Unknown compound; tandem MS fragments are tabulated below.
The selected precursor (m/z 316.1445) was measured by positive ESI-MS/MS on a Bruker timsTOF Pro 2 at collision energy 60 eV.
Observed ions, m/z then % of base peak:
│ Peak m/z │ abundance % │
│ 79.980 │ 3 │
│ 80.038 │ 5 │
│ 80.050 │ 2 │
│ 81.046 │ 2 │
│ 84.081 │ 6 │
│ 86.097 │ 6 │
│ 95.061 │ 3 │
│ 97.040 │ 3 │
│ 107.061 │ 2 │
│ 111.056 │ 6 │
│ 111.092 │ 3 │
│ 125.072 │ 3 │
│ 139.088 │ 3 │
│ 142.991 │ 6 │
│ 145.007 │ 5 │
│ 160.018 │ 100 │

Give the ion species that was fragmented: [M+H]+. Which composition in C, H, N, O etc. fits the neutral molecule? C12H21N5O3S. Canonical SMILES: CCN1CCCN(C(=O)Cn2cc(S(N)(=O)=O)cn2)CC1.
